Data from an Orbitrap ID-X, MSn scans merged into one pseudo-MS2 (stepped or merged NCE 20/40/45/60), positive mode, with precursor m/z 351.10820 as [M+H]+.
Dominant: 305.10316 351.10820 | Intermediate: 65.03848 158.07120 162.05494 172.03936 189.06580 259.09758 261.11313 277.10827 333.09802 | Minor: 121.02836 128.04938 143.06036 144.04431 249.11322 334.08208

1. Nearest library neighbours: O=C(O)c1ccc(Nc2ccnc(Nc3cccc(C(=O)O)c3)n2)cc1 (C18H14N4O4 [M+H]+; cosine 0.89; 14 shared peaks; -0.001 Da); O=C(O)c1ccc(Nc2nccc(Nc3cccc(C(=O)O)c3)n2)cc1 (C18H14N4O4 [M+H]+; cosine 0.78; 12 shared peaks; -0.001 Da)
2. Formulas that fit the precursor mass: C18H14N4O4 (-1.7 ppm), C17H18O8 (+2.2 ppm), C18H17ClF2N2O (+3.4 ppm); 51 CHNOPSFCl formulas within 5 ppm
3. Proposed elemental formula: C18H14N4O4
4. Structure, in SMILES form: O=C(O)c1cccc(Nc2ccnc(Nc3cccc(C(=O)O)c3)n2)c1
